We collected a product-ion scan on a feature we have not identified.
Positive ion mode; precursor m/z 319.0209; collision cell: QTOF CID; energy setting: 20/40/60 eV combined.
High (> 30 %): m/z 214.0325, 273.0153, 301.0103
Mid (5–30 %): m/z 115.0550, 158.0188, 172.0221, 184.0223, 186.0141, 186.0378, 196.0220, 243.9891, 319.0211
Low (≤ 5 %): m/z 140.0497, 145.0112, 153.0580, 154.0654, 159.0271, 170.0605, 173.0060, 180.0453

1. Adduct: [M+H]+
2. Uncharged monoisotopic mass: 318.0133
3. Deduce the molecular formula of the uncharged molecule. C14H10N2O3S2
4. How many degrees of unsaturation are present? 11
5. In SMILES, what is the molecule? O=C(O)CSc1nc(O)c2c(-c3ccccc3)csc2n1
